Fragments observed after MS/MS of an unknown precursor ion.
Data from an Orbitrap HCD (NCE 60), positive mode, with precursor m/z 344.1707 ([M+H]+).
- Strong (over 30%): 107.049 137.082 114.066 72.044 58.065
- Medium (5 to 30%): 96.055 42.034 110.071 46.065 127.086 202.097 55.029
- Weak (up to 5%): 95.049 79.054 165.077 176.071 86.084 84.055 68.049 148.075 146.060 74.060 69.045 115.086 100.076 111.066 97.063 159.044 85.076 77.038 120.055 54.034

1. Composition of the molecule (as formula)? C17H21N5O3
2. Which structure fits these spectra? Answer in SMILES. Cc1nnc2n1CC(C(=O)N(C)C)N(C(=O)Cc1cccc(O)c1)C2
